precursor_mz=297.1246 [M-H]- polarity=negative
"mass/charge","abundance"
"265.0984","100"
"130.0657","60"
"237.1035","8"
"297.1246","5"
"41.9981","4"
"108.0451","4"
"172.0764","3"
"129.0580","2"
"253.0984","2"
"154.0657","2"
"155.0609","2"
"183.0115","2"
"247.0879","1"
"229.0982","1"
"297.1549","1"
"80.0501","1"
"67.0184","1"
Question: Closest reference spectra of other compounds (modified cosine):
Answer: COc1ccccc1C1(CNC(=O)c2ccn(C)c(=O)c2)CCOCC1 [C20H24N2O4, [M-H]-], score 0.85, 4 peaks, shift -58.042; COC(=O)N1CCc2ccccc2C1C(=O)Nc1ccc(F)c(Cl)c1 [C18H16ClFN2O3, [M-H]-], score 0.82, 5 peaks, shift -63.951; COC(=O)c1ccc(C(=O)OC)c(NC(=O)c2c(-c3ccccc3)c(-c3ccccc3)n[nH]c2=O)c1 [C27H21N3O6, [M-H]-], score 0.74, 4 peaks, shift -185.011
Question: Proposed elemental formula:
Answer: C17H18N2O3
Question: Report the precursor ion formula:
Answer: C17H17N2O3-
Question: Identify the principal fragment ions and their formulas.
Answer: 265.0984 C16H13N2O2-, 237.1035 C15H13N2O-, 130.0657 C9H8N-, 108.0451 C6H6NO-, 41.9981 CNO-
Question: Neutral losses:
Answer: CH4O (methanol) to 265.0984
Question: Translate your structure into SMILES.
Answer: COCC(NC(=O)c1cc2cccc(C)c2[nH]1)c1ccco1
Question: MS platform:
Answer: Orbitrap ID-X
Question: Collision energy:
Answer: merged NCE 15/20/60
